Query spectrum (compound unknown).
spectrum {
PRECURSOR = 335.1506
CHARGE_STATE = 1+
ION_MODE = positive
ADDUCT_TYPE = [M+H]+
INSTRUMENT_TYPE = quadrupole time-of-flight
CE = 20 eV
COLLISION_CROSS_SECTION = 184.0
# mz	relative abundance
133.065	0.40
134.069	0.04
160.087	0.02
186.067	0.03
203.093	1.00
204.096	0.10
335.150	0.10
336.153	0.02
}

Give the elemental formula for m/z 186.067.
C10H8N3O+
Going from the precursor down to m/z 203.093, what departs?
C9H8O
What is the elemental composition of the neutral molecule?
C19H18N4O2
Rings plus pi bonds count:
13
Compound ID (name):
N-(4-hydroxy-2,3-dihydro-1H-inden-1-yl)-5-methyl-1-(pyridin-2-yl)-1H-pyrazole-4-carboxamide
Q: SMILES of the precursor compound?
Cc1c(C(=O)NC2CCc3c(O)cccc32)cnn1-c1ccccn1
